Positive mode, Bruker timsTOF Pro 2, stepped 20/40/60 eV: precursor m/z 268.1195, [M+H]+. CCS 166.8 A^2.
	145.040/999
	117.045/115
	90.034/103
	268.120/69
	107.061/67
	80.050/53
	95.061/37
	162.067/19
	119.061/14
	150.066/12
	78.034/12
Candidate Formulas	C14H13N5O (+0.8 ppm), C11H14FN5O2 (-3.5 ppm), C13H18ClN3O (-6.1 ppm), C7H18N5O4P (+9.7 ppm); 16 CHNOPSFCl formulas within 10 ppm
Formula	C14H13N5O
Smiles	O=C(c1cnn2ccccc12)N1CCc2nc[nH]c2C1
